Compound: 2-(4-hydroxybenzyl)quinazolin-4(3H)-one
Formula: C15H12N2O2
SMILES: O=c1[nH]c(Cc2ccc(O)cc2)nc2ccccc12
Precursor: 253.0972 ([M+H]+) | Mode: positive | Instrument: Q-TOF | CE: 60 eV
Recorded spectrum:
mass=77.039;height=70 mass=79.055;height=9 mass=92.051;height=8 mass=102.035;height=32 mass=104.050;height=7 mass=105.034;height=7 mass=107.050;height=100 mass=120.045;height=8 mass=129.046;height=10 mass=130.030;height=8 mass=130.040;height=7 mass=132.045;height=14 mass=152.062;height=4 mass=160.063;height=2 mass=166.066;height=2 mass=178.065;height=6 mass=180.083;height=4
